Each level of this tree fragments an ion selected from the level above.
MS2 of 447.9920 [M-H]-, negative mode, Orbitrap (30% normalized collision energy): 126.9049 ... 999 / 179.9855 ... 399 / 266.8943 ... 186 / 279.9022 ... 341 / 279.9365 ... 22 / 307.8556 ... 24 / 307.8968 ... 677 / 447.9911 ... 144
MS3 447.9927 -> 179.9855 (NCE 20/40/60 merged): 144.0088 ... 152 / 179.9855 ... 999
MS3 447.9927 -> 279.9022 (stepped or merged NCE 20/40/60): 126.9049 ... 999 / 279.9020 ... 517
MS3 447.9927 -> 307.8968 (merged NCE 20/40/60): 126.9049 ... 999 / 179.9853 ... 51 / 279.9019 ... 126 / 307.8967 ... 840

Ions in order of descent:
C15H16ClIN3O3- -(C7H13IN2O)-> C8H3ClNO2-
C15H16ClIN3O3- -(C8H12N2O2)-> C7H4ClINO-
C15H16ClIN3O3- -(C7H12N2O)-> C8H4ClINO2-
Provide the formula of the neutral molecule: C15H17ClIN3O3. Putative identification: K-Ras(G12C) inhibitor 12. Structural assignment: C=CC(=O)N1CCN(C(=O)CNc2cc(I)c(Cl)cc2O)CC1.
